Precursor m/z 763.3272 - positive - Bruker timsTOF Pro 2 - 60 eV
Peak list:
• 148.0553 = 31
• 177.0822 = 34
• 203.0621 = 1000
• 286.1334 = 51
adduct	[2M+H]+
formula	C20H20FN5O2
smiles	Cc1c(C(=O)N2CCC(Oc3cnccn3)CC2)cnn1-c1ccccc1F
